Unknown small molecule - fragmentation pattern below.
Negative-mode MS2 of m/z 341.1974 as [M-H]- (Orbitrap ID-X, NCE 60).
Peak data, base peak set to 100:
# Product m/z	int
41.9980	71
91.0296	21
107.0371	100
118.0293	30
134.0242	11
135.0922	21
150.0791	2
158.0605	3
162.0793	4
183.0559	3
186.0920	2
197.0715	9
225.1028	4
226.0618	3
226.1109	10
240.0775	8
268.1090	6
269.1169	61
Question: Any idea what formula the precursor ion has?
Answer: C19H25N4O2-
Question: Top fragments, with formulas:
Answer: 269.1169 C15H15N3O2-, 135.0922 C8H11N2-, 118.0293 C7H4NO-, 91.0296 C5H3N2-, 41.9980 CNO-
Question: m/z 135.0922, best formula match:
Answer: C8H11N2-
Question: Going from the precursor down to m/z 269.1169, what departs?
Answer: C4H10N
Question: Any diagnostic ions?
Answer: 41.9980 = cyanate
Question: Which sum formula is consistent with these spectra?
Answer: C19H26N4O2
Question: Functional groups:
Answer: amide; tertiary amine; benzene ring; pyrazole
Question: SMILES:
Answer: c1cc(NC(=O)c2n[nH]c3c2CCCCC3)ccc1OCCN(C)C
